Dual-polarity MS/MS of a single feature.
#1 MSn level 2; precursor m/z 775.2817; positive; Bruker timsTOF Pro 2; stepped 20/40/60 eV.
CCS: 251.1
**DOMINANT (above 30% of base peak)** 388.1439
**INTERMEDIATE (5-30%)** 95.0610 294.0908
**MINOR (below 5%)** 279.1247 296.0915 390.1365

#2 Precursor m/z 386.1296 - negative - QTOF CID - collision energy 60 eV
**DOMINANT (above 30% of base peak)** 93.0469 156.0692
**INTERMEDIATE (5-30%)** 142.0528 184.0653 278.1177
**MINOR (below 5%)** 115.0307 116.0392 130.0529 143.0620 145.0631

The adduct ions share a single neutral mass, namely 387.1372 from 775.2817 as [2M+H]+, 387.1369 from 386.1296 as [M-H]-.
1. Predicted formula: C18H21N5O3S
2. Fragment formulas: from the [M-H]- precursor, 116.0392 C7H4N2-, 93.0469 C5H5N2-
3. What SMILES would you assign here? CN(C)S(=O)(=O)c1ccc2c(c1)nc(CCC(=O)Nc1cccnc1)n2C
